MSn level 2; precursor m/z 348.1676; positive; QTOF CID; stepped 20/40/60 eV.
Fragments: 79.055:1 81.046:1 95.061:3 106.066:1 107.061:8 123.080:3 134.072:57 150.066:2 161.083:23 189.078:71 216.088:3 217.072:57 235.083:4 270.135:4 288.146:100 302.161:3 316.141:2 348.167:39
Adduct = [M+H]+
Formula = C16H21N5O4
Groups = ester; amide; methoxy; pyrazole; pyrimidine
Smiles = COC(=O)C(NC(=O)c1cc(=O)n(-c2nc(C)cc(C)n2)[nH]1)C(C)C
